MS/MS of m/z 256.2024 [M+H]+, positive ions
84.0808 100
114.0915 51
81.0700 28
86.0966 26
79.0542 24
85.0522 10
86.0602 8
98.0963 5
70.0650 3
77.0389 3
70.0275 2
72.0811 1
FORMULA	C13H25N3O2
FRAGMENTS	114.0915 C6H12NO+, 86.0966 C5H12N+, 84.0808 C5H10N+, 81.0700 C6H9+, 79.0542 C6H7+
GROUPS	amide; primary amine; tertiary amine; morpholine
SMILES	CCN1CCOC(C(=O)NC2CCCCC2N)C1
NAME	N-[(1R,2R)-2-aminocyclohexyl]-4-ethylmorpholine-2-carboxamide
INSTRUMENT	Bruker timsTOF Pro 2
COLLISION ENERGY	60 eV
CCS	162.5
